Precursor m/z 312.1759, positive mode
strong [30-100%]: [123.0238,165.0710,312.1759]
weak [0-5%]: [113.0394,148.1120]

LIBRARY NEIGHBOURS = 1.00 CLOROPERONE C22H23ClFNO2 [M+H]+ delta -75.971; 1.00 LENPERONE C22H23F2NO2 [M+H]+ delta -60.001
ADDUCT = [M+H]+
FORMULA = C20H22FNO
FRAGMENTS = 165.0710 C10H10FO+; 123.0238 C7H4FO+
SMILES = O=C(CCCN1CCc2ccccc2CC1)c1ccc(F)cc1
INSTRUMENT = Orbitrap ID-X
COLLISION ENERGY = merged NCE 20/30/60
